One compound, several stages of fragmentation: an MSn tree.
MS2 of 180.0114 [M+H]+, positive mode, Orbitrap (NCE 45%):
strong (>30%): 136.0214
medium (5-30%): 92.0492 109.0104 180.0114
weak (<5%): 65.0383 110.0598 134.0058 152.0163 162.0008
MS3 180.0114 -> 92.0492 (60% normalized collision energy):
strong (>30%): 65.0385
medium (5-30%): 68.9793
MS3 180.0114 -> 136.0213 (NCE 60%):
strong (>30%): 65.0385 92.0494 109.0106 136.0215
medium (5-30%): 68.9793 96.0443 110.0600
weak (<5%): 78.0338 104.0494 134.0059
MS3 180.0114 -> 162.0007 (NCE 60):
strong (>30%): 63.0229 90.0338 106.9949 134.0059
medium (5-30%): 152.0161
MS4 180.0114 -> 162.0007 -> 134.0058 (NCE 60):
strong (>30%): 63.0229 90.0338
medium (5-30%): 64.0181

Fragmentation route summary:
C8H6NO2S+ -(CO2)-> C7H6NS+
C8H6NO2S+ -(H2O)-> C8H4NOS+ -(CO)-> C7H4NS+
1. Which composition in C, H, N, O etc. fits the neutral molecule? C8H5NO2S
2. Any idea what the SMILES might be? O=C(O)c1cc2cccnc2s1
